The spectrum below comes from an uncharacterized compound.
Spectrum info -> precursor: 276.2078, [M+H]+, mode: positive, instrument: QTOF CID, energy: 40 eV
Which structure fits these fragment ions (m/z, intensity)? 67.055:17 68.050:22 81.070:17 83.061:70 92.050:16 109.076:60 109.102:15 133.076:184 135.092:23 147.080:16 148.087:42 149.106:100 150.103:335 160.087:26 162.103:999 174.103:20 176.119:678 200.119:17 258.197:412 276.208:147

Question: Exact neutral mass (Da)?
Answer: 275.1998
Question: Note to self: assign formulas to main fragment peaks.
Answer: 258.197 C16H24N3+, 176.119 C10H14N3+, 162.103 C9H12N3+
Question: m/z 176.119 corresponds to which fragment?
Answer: C10H14N3+
Question: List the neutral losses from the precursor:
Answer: H2O (water) to 258.197
Question: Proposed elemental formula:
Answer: C16H25N3O
Question: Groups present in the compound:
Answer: alcohol, aniline nitrogen, pyrimidine
Question: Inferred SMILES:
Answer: Cc1cc(NCC(O)C2CCCCC2)nc(C2CC2)n1
Question: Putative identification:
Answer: 1-cyclohexyl-2-[(2-cyclopropyl-6-methylpyrimidin-4-yl)amino]ethan-1-ol
